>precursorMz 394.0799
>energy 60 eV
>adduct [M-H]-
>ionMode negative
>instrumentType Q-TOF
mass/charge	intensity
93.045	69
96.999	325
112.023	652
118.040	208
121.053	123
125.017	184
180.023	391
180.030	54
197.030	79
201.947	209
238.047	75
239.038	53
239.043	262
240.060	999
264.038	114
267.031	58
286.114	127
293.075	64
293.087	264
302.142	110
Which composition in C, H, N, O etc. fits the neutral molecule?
C19H17N5OS2
What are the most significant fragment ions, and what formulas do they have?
240.060 C13H10N3S-, 112.023 C5H6NS-, 96.999 C4H3NS-
Propose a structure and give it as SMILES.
c1cn(C)c(-c2sc(NC(=O)c3nc(C)sc3C)nc2-c2ccccc2)n1
